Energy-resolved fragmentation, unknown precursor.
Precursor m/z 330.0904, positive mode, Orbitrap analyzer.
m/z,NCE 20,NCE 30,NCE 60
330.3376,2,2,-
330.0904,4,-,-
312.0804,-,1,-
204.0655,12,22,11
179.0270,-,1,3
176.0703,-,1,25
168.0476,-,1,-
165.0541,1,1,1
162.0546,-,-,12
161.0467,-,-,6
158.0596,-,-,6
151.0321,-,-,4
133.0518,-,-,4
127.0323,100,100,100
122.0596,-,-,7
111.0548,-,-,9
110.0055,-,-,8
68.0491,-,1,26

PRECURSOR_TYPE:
[M+H]+
MS2 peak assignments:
204.0655 C11H10NO3+; 176.0703 C10H10NO2+; 162.0546 C9H8NO2+; 127.0323 C5H7N2S+
Anyone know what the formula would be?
C16H15N3O3S
Structure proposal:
COc1ccc(N2C(=O)CC(Sc3nccc(C)n3)C2=O)cc1
Title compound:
1-(4-methoxyphenyl)-3-[(4-methyl-2-pyrimidinyl)sulfanyl]-2,5-pyrrolidinedione
